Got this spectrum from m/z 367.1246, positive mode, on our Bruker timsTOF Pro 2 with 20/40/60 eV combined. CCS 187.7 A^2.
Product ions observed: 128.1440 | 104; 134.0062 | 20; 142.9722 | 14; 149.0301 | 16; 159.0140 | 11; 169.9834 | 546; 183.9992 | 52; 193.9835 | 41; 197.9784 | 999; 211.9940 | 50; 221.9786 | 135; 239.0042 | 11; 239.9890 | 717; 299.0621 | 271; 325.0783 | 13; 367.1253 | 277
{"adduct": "[M+H]+", "formula": "C18H23ClN2O2S", "smiles": "CC1CC1CN(C(=O)CC1Sc2ccc(Cl)cc2NC1=O)C(C)C"}
